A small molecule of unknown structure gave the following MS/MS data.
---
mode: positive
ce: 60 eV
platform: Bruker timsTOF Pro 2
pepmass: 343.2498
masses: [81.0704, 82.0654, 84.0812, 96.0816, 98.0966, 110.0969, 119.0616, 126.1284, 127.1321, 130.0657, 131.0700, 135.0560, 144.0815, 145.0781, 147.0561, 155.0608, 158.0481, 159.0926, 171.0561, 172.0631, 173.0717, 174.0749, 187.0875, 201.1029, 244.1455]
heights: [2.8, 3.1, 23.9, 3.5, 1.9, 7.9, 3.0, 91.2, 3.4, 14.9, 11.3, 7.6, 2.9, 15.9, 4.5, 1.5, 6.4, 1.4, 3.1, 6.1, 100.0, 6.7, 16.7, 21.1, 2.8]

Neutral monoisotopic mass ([M+H]+): 343.2498 - 1.0073 = 342.2425 Da
How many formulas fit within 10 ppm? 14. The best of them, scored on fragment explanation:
C20H30N4O +1.6 ppm, 87%
C17H31FN4O2 -1.7 ppm, 41%
C10H28F2N10O +2.8 ppm, 44%
Selected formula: C20H30N4O (error +1.6 ppm, RDBE 8).
Observed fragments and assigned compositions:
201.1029 C12H13N2O+, loss of C8H18N2
187.0875 C11H11N2O+, loss of C9H20N2
173.0717 C10H9N2O+, loss of C10H22N2
145.0781 C9H9N2+, loss of C11H22N2O
126.1284 C8H16N+, loss of C12H15N3O
110.0969 C7H12N+, loss of C13H19N3O
84.0812 C5H10N+, loss of C15H21N3O; tetrahydropyridinium (piperidine type)
ID: CC1CCN(CCN2CCC(n3c(=O)[nH]c4ccccc43)CC2)CC1  FORMULA: C20H30N4O
